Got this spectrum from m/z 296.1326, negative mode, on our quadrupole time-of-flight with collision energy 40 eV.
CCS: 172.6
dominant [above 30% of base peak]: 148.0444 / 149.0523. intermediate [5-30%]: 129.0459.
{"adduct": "[M-H]-", "neutral_mass": "297.1390", "formula": "C16H16FN5", "fragments": "149.0523 C8H6FN2-; 148.0444 C8H5FN2-; 129.0459 C8H5N2-", "groups": "tertiary amine; benzene ring; imidazole; pyrimidine; aryl fluoride", "name": "4-fluoro-2-({2-methyl-5H,6H,7H,8H-pyrido[3,4-d]pyrimidin-7-yl}methyl)-1H-1,3-benzodiazole", "smiles": "Cc1ncc2c(n1)CN(Cc1nc3c(F)cccc3[nH]1)CC2"}
